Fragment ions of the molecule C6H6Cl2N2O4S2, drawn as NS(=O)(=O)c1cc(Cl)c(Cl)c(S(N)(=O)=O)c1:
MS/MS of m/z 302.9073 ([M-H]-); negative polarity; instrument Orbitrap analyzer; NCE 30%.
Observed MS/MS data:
| m/z | rel. int. |
|---|---|
| 77.9649 | 100 |
| 174.9825 | 29 |
| 187.9568 | 20 |
| 202.9676 | 20 |
| 223.9334 | 48 |
| 238.9442 | 88 |
| 266.9295 | 58 |
| 302.9061 | 77 |
